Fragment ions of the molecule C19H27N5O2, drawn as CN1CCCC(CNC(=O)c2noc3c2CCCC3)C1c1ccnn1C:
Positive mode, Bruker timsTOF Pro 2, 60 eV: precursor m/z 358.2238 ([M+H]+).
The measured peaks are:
77.039;18 79.055;13 94.066;25 95.061;68 96.081;23 97.089;15 106.066;15 109.077;12 110.097;100 133.076;24 135.092;15 146.084;13 147.092;17 149.108;23 150.056;16 161.108;15
Ion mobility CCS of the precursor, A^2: 191.0
